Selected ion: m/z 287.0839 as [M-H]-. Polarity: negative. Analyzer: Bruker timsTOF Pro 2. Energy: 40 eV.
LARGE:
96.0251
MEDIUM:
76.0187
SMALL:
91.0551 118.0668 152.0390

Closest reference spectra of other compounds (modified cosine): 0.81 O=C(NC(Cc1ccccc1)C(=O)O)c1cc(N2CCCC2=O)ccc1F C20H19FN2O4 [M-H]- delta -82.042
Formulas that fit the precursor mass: C15H13FN2O3 (+0.5 ppm), C10H16F4N2OS (-2.7 ppm), C12H14F2N2O4 (-3.4 ppm), C10H16N4O4S (+6.8 ppm); 47 CHNOPSFCl formulas within 10 ppm
Composition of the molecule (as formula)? C15H13FN2O3
Main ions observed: 96.0251 C5H3FN-, 76.0187 C5H2N-
Give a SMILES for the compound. O=C(NC(Cc1ccccc1)C(=O)O)c1cncc(F)c1
